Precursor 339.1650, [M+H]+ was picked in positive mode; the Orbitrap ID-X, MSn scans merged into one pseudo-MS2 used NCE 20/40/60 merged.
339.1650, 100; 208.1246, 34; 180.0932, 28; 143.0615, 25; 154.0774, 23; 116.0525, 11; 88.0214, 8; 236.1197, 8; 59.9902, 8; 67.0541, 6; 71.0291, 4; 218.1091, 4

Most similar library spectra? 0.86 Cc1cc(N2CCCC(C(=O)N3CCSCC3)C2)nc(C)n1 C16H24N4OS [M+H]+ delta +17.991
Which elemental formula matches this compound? C16H23FN4OS
Exercise: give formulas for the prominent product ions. 208.1246 C11H15FN3+; 180.0932 C9H11FN3+; 154.0774 C7H9FN3+; 116.0525 C5H10NS+; 88.0214 C3H6NS+
Identify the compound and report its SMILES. c1(CC)ncnc(N2CCCC(C(=O)N3CCSCC3)C2)c1F
